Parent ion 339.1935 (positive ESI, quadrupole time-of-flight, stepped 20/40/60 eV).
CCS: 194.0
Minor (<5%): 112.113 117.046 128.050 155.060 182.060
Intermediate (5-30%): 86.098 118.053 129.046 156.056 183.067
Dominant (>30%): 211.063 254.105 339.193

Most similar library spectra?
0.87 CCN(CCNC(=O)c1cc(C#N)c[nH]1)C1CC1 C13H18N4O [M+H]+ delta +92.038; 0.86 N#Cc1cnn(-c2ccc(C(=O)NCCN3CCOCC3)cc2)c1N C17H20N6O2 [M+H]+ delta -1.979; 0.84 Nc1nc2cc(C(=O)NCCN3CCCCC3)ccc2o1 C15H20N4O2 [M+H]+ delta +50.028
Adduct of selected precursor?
[M+H]+
Calculate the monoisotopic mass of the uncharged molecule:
338.1855
Formula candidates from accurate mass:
C16H31ClO5 (+0.7 ppm), C18H22N6O (+2.1 ppm), C16H32FO2PS (+5.2 ppm), C14H28ClFN4O2 (-6.7 ppm); 35 CHNOPSFCl formulas within 10 ppm
Which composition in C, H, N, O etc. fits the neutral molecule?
C18H22N6O
Characteristic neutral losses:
C5H11N (piperidine) to 254.105
From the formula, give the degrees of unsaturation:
11
Structure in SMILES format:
N#Cc1cnn(-c2ccc(C(=O)NCCN3CCCCC3)cc2)c1N
